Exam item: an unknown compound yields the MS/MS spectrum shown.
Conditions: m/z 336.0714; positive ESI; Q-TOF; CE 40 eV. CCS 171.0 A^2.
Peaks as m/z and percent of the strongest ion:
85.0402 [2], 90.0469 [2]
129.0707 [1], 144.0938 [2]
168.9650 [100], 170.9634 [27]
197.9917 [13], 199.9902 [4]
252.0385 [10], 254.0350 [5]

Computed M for [M+H]+: 336.0714 - 1.0073 = 335.0641
Allowing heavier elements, C15H18BrN3O fits at +2.4 ppm (RDBE 8).
Consistent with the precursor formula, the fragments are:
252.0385 C12H15BrN+, loss of C3H4N2O
197.9917 C8H9BrN+, loss of C7H10N2O
168.9650 C7H6Br+, loss of C8H13N3O
Formula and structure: C15H18BrN3O; Cc1nnc(CN(Cc2cccc(Br)c2)CC2CC2)o1
